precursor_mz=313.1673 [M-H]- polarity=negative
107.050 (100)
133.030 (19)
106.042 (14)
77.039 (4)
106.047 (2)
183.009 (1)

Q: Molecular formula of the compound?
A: C17H22N4O2
Q: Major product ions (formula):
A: 133.030 C8H5O2-, 107.050 C7H7O-, 106.042 C5H4N3-, 77.039 C6H5-
Q: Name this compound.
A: 2-(2-hydroxyphenyl)-N-[1-(1-methyl-1H-pyrazol-4-yl)piperidin-3-yl]acetamide
Q: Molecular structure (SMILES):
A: Cn1cc(N2CCCC(NC(=O)Cc3ccccc3O)C2)cn1
Q: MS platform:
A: Bruker timsTOF Pro 2
Q: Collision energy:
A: 60 eV
Q: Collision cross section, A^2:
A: 178.1
